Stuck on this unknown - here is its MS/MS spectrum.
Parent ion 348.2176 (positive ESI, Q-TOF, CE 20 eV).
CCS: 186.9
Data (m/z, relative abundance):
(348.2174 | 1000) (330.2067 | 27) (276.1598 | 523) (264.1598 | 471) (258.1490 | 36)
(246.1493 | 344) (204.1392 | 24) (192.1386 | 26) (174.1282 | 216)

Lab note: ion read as [M+H]+, so M = 348.2176 - 1.0073 = 347.2103 Da.
Against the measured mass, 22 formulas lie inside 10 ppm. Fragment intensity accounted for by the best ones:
C20H29NO4 +1.9 ppm, 99%
C18H31F2NOS +2.5 ppm, 63%
C15H30ClN5O2 +4.4 ppm, 63%
C14H30N5O3P +4.9 ppm, 85%
C13H26FN7O3 +6.4 ppm, 85%
best_formula=C20H29NO4 ppm_error=+1.9 rdbe=7
How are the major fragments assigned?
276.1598 C16H22NO3+, loss of C4H8O
264.1598 C15H22NO3+, loss of C5H8O
258.1490 C16H20NO2+, loss of C4H10O2
246.1493 C15H20NO2+, loss of C5H10O2
174.1282 C12H16N+, loss of C8H14O4
The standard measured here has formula C20H29NO4 and structure O=C(CCOC1CCOCC1)N1CCCC(CO)(c2ccccc2)C1.
